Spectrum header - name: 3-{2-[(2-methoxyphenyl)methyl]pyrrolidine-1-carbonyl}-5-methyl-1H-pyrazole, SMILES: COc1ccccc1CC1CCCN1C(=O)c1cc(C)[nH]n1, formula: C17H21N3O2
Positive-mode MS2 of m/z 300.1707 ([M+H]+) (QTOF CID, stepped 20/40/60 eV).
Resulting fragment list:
#1 (300.1711 46)
#2 (192.1388 8)
#3 (192.1137 4)
#4 (175.1122 8)
#5 (138.0666 17)
#6 (126.0667 8)
#7 (121.0654 28)
#8 (109.0401 100)
#9 (93.0704 3)
#10 (91.0547 24)
